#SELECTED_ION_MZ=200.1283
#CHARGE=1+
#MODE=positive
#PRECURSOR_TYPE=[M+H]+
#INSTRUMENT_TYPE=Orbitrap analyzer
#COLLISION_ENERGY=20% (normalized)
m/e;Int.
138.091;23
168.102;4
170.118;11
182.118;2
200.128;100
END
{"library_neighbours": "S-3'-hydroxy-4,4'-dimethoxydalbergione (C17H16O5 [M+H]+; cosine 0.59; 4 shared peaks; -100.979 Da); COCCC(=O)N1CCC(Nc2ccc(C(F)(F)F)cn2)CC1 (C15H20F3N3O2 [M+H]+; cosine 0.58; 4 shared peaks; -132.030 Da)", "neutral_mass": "199.1208", "formula": "C10H17NO3", "precursor_ion": "C10H18NO3+", "class": "Quinuclidones", "groups": "ketone; alcohol; methoxy; tertiary amine; piperidine", "smiles": "COCC1(CO)C(=O)C2CCN1CC2", "name": "2-(Hydroxymethyl)-2-(methoxymethyl)-1-azabicyclo(2.2.2)octan-3-one"}
